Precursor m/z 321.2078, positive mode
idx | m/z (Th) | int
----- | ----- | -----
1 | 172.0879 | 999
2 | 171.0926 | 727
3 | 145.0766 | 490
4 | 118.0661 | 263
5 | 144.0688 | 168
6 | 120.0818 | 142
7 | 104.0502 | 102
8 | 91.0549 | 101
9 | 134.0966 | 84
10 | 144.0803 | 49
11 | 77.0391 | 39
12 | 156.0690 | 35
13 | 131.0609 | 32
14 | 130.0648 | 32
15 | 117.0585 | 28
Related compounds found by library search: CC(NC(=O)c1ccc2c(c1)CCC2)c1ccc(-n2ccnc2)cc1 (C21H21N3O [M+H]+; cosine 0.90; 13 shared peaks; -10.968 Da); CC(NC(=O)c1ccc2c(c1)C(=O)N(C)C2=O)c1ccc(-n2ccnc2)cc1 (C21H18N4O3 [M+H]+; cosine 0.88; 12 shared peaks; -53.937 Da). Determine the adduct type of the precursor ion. [M+H]+. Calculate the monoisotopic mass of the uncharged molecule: 320.2001. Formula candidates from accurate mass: C20H24N4 (+1.3 ppm), C17H30F2OS (+6.2 ppm), C13H29N4O3P (+8.7 ppm); 18 CHNOPSFCl formulas within 10 ppm. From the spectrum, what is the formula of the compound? C20H24N4. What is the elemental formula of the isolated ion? C20H25N4+. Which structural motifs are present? secondary amine, aniline nitrogen, benzene ring, imidazole. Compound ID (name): 3-[({1-[4-(1H-imidazol-1-yl)phenyl]ethyl}amino)methyl]-N,N-dimethylaniline. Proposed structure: CC(NCc1cccc(N(C)C)c1)c1ccc(-n2ccnc2)cc1. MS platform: Bruker timsTOF Pro 2. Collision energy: 60 eV. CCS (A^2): 175.8.
